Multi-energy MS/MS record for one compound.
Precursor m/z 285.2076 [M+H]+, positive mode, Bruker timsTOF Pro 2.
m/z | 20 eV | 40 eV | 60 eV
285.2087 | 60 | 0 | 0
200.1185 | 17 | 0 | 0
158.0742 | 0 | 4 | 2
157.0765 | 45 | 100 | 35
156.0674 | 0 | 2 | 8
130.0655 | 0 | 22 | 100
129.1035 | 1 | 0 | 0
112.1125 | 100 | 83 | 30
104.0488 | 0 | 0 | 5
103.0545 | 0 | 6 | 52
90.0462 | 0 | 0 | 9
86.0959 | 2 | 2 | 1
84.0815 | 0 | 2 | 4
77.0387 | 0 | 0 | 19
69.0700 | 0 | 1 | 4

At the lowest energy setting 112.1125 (C7H14N+) is the base peak; at the highest, 130.0655 (C9H8N+) is.
{"formula": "C17H24N4", "smiles": "c1cn(-c2ccc(CNCCN3CCCCC3)cc2)cn1"}
